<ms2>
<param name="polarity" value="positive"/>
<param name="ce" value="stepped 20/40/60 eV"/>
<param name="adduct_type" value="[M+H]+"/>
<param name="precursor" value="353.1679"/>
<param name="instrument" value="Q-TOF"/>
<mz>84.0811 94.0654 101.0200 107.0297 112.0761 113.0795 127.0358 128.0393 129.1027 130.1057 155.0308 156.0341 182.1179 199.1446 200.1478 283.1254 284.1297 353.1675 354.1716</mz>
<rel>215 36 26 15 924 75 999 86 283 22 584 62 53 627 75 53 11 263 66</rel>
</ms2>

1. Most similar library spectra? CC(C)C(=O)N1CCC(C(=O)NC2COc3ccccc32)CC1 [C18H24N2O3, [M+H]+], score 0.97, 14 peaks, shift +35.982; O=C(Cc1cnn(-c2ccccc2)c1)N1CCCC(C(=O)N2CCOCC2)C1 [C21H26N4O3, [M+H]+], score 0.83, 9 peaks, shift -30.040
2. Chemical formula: C18H22F2N2O3
3. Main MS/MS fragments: 199.1446 C10H19N2O2+; 155.0308 C8H5F2O+; 129.1027 C6H13N2O+; 127.0358 C7H5F2+; 112.0761 C6H10NO+
4. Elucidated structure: CCCC(=O)N1CCC(C(=O)NC2COc3cc(F)cc(F)c32)CC1
5. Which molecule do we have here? 1-butanoyl-N-(4,6-difluoro-2,3-dihydro-1-benzofuran-3-yl)piperidine-4-carboxamide
